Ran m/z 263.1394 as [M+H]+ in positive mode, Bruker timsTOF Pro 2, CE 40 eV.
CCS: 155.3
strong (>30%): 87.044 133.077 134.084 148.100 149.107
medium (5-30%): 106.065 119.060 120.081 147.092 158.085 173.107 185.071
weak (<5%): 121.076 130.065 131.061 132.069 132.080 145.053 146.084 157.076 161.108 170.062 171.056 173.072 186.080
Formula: C14H18N2O3
Fragments: 148.100 C9H12N2+; 134.084 C8H10N2+; 133.077 C8H9N2+
Smiles: CN1CCN(C(=O)C2COCCO2)c2ccccc21
